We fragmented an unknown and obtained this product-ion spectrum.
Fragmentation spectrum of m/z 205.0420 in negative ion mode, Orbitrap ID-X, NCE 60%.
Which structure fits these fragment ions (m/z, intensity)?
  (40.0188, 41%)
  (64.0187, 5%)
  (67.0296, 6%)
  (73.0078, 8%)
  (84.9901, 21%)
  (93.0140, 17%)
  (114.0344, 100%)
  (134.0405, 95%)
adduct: [M-H]-
formula: C10H7FN2O2
groups: carboxylic acid; benzene ring; pyrazole; aryl fluoride
smiles: O=C(O)c1c(F)cccc1-n1cccn1
